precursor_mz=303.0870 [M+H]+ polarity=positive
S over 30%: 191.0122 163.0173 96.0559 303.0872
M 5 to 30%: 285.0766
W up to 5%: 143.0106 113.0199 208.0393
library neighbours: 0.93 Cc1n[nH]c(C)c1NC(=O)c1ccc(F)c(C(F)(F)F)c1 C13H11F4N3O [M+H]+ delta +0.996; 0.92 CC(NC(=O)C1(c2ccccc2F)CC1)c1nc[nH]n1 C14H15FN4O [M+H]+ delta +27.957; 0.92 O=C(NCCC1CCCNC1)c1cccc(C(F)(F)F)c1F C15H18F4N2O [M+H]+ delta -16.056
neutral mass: 302.0791
candidate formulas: C12H10F4N4O (+2.2 ppm), C8H12FN8O2P (-2.5 ppm), C14H19FO2S2 (-4.4 ppm); 56 CHNOPSFCl formulas within 10 ppm
formula: C12H10F4N4O
fragments: 285.0766 C12H9F4N4+, 191.0122 C8H3F4O+, 143.0106 C7H2F3+, 96.0559 C4H6N3+
groups: amide; benzene ring; trifluoromethyl; aryl fluoride
smiles: Cc1nc(CNC(=O)c2ccc(F)c(C(F)(F)F)c2)n[nH]1
instrument: Bruker timsTOF Pro 2
collision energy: 20/40/60 eV combined
ccs: 168.8
